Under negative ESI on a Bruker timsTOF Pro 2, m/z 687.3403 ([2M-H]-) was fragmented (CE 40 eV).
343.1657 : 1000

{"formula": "C19H24N2O4", "precursor_ion": "C38H47N4O8-"}
